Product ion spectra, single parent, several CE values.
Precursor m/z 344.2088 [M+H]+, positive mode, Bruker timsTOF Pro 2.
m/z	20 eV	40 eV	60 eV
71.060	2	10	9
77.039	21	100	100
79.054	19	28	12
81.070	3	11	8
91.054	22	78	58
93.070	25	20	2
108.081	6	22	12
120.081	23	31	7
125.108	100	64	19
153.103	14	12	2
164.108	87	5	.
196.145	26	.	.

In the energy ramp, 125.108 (C7H13N2+) starts as the base peak and 77.039 (C6H5+) ends as it.
Fragments	196.145 C10H18N3O+; 164.108 C10H14NO+; 153.103 C8H13N2O+; 125.108 C7H13N2+; 120.081 C8H10N+; 108.081 C7H10N+; 93.070 C7H9+; 91.054 C7H7+
Formula	C18H25N5O2
Smiles	C#CCCC1(CCC(=O)NC(C)c2nc(C3CCCCC3)no2)N=N1
